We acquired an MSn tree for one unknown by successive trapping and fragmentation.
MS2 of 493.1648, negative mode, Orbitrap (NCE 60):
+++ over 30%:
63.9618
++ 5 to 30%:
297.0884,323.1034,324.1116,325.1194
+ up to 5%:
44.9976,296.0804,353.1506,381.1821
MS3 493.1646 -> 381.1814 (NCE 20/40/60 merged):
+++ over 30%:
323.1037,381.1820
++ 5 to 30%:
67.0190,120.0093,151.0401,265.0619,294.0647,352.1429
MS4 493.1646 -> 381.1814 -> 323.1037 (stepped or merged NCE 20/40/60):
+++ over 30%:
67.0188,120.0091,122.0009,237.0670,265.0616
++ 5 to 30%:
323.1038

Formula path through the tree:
C23H29N2O8S- -(CH4O4S)-> C22H25N2O4- -(C4H10)-> C18H15N2O4-
ADDUCT	[M+HCOO]-
FORMULA	C22H28N2O6S
SMILES	CCOc1cc(C(=O)Nc2ccc(N3CCCS3(=O)=O)cc2)cc(OCC)c1OCC
